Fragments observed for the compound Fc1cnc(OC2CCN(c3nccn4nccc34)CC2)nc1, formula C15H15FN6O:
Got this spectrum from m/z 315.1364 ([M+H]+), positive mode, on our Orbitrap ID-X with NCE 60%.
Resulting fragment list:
55.054 [2.9] C4H7+ | 67.054 [3.3] C5H7+ | 93.045 [2.2] C5H5N2+ | 115.030 [2.5] C4H4FN2O+ | 120.056 [7.1] C6H6N3+ | 146.071 [3.1] C8H8N3+ | 147.066 [100.0] C7H7N4+ | 173.082 [9.5] C9H9N4+ |
201.114 [3.8] C11H13N4+
